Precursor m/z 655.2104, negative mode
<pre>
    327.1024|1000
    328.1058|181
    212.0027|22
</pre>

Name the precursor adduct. [2M-H]-. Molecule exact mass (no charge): 328.1093. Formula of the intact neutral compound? C14H20N2O5S. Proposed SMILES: CC1(C)CN(S(=O)(=O)NCc2cccc(C(=O)O)c2)CCO1. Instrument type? Bruker timsTOF Pro 2. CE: 20 eV. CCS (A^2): 239.6.
